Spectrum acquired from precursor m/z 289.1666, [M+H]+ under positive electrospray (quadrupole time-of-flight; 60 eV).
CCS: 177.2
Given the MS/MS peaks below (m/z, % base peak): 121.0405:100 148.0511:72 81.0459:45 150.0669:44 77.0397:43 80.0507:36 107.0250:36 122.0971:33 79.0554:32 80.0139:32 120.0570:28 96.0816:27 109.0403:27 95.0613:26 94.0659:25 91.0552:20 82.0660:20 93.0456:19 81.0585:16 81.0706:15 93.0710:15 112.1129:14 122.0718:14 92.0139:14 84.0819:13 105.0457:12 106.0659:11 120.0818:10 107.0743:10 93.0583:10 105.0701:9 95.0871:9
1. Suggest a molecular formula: C15H20N4O2
2. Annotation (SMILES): Cc1noc2ncc(NC(=O)CCC3CCNCC3)cc12
